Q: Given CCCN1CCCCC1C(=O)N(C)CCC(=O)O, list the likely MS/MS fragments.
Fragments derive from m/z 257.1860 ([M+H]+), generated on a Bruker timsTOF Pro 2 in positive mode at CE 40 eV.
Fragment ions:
Major (>30%)	126.128
Moderate (5-30%)	84.081,98.097
CCS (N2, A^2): 157.8
